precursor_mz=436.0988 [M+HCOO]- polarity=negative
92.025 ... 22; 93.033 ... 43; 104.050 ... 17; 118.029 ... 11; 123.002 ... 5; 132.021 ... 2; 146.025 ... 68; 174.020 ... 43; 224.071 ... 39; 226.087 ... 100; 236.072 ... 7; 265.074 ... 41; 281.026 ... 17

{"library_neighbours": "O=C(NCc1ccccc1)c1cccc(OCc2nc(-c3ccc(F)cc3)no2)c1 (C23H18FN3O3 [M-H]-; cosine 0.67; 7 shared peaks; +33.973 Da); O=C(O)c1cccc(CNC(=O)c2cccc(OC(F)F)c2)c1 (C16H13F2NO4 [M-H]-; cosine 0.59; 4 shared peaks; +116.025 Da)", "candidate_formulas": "C13H21F3NO7P (-0.5 ppm), C15H25ClF3NOS2 (-3.1 ppm), C21H17N3O3S (+3.9 ppm), C12H20F3N3O6S (-4.8 ppm); 149 CHNOPSFCl formulas within 10 ppm", "formula": "C21H17N3O3S", "fragments": "226.087 C14H12NO2-, 146.025 C8H4NO2-, 93.033 C6H5O-", "rdbe": "15", "groups": "amide; benzene ring; thiophene", "smiles": "c1cccc(CNC(=O)c2cccc(OCc3nc(-c4ccsc4)no3)c2)c1", "instrument": "Bruker timsTOF Pro 2", "collision_energy": "60 eV", "ccs": "279.6"}
